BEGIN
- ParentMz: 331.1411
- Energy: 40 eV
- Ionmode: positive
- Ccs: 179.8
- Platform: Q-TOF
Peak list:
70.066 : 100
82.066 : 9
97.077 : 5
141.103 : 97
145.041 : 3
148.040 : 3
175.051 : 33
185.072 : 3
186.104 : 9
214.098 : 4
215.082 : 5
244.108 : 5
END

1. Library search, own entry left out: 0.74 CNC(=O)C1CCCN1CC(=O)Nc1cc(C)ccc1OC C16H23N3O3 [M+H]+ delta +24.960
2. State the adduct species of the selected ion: [M+H]+
3. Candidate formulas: C13H19FN4O5 (-0.4 ppm), C14H23FN4S2 (-3.0 ppm), C16H18N4O4 (+3.1 ppm), C16H18F4N2O (-5.2 ppm); 56 CHNOPSFCl formulas within 10 ppm
4. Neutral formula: C16H18N4O4
5. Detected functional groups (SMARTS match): amide; tertiary amine; benzene ring; pyrrolidine
6. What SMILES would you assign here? CNC(=O)C1CCCN1Cc1nc(-c2ccc3c(c2)OCO3)no1
